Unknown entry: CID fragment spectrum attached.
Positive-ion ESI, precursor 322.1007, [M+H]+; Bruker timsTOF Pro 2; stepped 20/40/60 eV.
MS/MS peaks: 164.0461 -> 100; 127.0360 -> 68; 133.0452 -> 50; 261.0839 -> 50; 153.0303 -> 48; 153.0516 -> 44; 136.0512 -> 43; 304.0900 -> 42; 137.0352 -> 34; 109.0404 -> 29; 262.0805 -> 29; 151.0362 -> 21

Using [M+H]+, the arithmetic 322.1007 - 1.0073 gives 321.0934 Da for M.
Elemental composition C15H13F2N3O3 (+2.9 ppm, RDBE 10), picked from 62 formulas within 10 ppm.
Fragment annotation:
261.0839 C14H11F2N2O+, loss of CH3NO2
153.0516 C9H7F2+, loss of C6H7N3O3
153.0303 C6H5N2O3+, loss of C9H9F2N
133.0452 C9H6F+, loss of C6H8FN3O3
127.0360 C7H5F2+, loss of C8H9N3O3
Likely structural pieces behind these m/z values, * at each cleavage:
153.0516 *C1CC1c1cccc(F)c1F
153.0303 *C(=O)c1c(C(=O)O)cnn1C
127.0360 *C(*)c1cccc(F)c1F
Our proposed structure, Cn1ncc(C(=O)O)c1C(=O)NC1CC1c1cccc(F)c1F, matches the formula C15H13F2N3O3.
